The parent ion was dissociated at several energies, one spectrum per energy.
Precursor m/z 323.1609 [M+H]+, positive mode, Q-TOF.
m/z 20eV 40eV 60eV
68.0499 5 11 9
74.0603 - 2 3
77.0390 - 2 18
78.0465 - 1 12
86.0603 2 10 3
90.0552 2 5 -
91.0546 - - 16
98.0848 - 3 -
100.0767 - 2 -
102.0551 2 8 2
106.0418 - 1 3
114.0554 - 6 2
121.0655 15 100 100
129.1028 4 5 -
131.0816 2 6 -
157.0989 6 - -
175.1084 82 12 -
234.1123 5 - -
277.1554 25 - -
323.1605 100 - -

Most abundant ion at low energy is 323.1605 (C16H23N2O5+); at high energy it is 121.0655 (C8H9O+).
fragments: 277.1554 C15H21N2O3+; 175.1084 C7H15N2O3+; 121.0655 C8H9O+; 91.0546 C7H7+; 86.0603 C4H8NO+; 78.0465 C6H6+; 77.0390 C6H5+; 68.0499 C4H6N+
formula: C16H22N2O5
smiles: COc1ccc(CC(=O)N2CC(O)C(N(C)CC(=O)O)C2)cc1
